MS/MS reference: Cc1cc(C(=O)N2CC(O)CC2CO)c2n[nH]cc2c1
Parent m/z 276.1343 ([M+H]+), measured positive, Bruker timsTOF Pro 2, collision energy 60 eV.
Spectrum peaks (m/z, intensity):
104.0503 100
77.0393 68 C6H5+
131.0612 22 C8H7N2+
159.0562 17 C9H7N2O+
102.0345 3 C7H4N+
78.0340 2 C5H4N+
Collision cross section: 162.2
